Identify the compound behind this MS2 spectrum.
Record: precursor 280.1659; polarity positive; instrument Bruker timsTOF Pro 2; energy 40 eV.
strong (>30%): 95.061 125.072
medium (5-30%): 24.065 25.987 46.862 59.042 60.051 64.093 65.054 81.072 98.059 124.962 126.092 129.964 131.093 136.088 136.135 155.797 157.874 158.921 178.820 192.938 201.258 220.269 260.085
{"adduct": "[M+H]+", "neutral_mass": "279.1583", "precursor_ion": "C14H22N3O3+", "fragments": "136.088 C7H10N3+, 126.092 C7H12NO+, 125.072 C6H9N2O+, 98.059 C5H8NO+, 95.061 C5H7N2+", "formula": "C14H21N3O3", "rdbe": "6", "groups": "amide; methoxy; pyrazole", "smiles": "COC(C(=O)NC1CCOC1C1CC1)c1cnn(C)c1"}
